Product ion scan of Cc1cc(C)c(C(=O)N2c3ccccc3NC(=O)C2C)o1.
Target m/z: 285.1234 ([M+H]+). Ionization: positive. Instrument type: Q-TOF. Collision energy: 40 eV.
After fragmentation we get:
ms2 = {
    119.061: 7,
    123.045: 100,
    161.072: 5,
    196.101: 3,
    197.107: 3
}
